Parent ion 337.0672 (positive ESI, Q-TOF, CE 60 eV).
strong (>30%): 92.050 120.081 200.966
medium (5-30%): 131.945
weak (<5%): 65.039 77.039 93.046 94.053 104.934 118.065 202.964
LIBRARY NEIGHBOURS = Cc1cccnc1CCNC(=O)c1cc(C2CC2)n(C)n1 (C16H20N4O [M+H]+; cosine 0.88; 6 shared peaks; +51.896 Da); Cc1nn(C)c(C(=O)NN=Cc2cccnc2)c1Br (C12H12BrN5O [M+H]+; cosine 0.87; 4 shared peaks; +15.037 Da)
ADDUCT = [M+H]+
NEUTRAL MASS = 336.0586
FORMULA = C14H17BrN4O
FRAGMENTS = 200.966 C6H6BrN2O+, 120.081 C8H10N+, 118.065 C8H8N+, 94.053 C5H6N2+, 93.046 C5H5N2+, 92.050 C6H6N+
NAME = 4-bromo-1,5-dimethyl-N-[2-(3-methylpyridin-2-yl)ethyl]-1H-pyrazole-3-carboxamide
SMILES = Cc1c(Br)c(C(=O)NCCc2ncccc2C)nn1C
